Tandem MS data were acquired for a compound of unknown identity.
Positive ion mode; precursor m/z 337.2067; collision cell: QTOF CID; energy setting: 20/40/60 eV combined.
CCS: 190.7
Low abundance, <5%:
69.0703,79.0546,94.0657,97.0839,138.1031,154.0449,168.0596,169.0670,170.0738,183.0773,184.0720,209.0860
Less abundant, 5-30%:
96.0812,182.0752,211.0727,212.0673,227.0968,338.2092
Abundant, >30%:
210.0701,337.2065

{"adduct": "[M+H]+", "formula": "C17H28N4OS", "smiles": "O=C(CSc1nnc2n1CCCCC2)NC1CCCCCCC1"}
